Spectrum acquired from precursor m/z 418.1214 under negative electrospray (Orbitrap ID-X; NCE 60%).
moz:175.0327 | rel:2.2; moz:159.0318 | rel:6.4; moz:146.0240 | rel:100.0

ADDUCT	[M-H]-
NEUTRAL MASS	419.1304
FORMULA	C23H21N3O3S
PRECURSOR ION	C23H20N3O3S-
GROUPS	amide; imide; benzene ring; thiazole
SMILES	CC(C)CC(C(=O)Nc1nc(-c2ccccc2)cs1)N1C(=O)c2ccccc2C1=O
